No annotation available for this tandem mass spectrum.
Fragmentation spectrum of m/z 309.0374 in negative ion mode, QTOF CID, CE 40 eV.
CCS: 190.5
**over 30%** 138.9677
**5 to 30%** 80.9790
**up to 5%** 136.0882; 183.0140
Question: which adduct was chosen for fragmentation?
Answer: [M-H]-
Question: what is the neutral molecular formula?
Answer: C13H14N2O3S2
Question: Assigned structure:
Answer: c12cc(C(=O)N3CCN(CC(=O)O)CC3)sc1ccs2
